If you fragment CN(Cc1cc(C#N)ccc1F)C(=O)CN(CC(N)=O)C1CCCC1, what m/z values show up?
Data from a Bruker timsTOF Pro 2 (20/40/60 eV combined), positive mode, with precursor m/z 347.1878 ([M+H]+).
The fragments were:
mz = [87.0553, 134.0405, 155.1186, 177.0831, 234.1045, 279.1258, 302.1668, 347.1882]
relInt = [182, 1000, 431, 779, 680, 144, 678, 370]
Ion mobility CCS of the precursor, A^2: 182.7
